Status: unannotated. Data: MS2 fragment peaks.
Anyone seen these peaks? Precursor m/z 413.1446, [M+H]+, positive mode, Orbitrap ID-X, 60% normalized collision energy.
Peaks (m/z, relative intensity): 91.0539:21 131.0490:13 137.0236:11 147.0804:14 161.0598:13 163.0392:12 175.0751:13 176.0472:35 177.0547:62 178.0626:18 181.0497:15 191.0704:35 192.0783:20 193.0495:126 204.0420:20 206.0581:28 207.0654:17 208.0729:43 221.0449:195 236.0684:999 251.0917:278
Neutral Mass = 412.1369
Fragments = 251.0917 C13H15O5+, 236.0684 C12H12O5+, 208.0729 C11H12O4+, 191.0704 C11H11O3+
Formula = C19H24O10
Rdbe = 8
Class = Coumarins and derivatives / Coumarin glycosides
Groups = alcohol, methoxy, glycoside, benzene ring
Smiles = O(c1c(OC)cc(C)c2c(OC)c(C)c(=O)oc12)C1OC(CO)C(O)C(O)C1O
